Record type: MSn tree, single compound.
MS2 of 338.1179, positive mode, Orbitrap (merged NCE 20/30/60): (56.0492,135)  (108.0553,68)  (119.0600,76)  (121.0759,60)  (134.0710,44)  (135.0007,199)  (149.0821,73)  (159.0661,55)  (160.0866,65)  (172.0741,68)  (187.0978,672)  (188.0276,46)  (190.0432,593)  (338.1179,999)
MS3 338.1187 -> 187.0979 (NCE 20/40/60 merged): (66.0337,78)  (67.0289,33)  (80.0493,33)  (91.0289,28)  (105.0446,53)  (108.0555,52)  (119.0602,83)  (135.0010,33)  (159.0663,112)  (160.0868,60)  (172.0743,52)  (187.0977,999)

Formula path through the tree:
C16H16N7S+ -(C6H5N3S)-> C10H11N4+
Q: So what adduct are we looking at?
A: [M+H]+
Q: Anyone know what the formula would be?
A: C16H15N7S
Q: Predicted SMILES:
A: Cc1cc(NC2CN(c3ncnc4ccsc34)C2)n2nccc2n1
